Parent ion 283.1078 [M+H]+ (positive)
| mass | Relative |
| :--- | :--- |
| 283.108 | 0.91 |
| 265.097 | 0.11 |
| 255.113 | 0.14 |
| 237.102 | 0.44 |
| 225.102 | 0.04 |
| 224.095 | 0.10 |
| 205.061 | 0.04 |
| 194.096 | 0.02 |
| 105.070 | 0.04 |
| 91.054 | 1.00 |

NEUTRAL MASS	282.1004
CANDIDATE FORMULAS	C7H16FN6O3P (-0.1 ppm), C16H14N2O3 (+0.3 ppm), C9H14N8OS (-2.1 ppm), C13H15FN2O4 (-3.8 ppm); 17 CHNOPSFCl formulas within 5 ppm
FORMULA	C16H14N2O3
NEUTRAL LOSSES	CO (carbon monoxide) to 255.113, CH2O2 (formic acid (or H2O + CO)) to 237.102
DIAGNOSTIC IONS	91.054 = benzyl/tropylium
RDBE	11
SMILES	O=C(O)COc1nn(Cc2ccccc2)c2ccccc12
NAME	bendazac
INSTRUMENT	Orbitrap ID-X
COLLISION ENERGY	20% (normalized)
